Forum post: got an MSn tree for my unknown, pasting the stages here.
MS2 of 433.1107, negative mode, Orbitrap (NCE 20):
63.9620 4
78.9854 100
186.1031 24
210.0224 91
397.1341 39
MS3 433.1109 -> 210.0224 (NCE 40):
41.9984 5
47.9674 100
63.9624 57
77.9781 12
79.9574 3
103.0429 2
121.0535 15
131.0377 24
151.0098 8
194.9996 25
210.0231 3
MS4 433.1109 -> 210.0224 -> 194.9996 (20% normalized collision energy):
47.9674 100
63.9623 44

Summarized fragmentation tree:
C20H22ClN4O3S- -(C11H14ClN3)-> C9H8NO3S- -(CH3)-> C8H5NO3S-
adduct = [M+Cl]-
formula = C20H22N4O3S
smiles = Cc1nn(C)c(NC(=O)Nc2ccc(CS(C)(=O)=O)cc2)c1-c1ccccc1
name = 3-(1,3-dimethyl-4-phenyl-1H-pyrazol-5-yl)-1-[4-(methanesulfonylmethyl)phenyl]urea
